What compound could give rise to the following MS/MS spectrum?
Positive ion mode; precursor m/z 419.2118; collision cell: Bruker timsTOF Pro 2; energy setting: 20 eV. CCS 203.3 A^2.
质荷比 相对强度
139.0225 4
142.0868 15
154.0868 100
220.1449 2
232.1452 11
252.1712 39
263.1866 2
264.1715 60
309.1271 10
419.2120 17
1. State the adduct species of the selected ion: [M+H]+
2. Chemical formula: C21H30N4O3S
3. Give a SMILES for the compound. n1(C(C)C)cc(C2C(CNC(=O)c3cc(C)sc3C)CC(=O)N2CCOC)cn1
